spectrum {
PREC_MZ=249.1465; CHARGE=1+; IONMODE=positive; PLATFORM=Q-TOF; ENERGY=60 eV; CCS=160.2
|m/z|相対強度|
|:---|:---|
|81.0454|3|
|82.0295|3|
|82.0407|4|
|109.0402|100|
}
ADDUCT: [M+H]+
FORMULA: C11H16N6O
SMILES: CC(C)n1ncnc1CNC(=O)c1ccnn1C
NAME: 1-methyl-N-{[1-(propan-2-yl)-1H-1,2,4-triazol-5-yl]methyl}-1H-pyrazole-5-carboxamide
